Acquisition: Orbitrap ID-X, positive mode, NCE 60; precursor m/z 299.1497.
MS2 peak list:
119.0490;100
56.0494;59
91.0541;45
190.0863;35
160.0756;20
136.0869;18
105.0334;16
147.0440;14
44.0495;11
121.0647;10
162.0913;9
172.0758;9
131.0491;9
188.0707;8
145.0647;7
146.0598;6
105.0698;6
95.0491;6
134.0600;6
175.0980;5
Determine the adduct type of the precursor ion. [M+H]+
Anyone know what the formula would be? C16H18N4O2
Give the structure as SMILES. Cc1cnc(NCCN2Cc3ccccc3OCC2=O)nc1
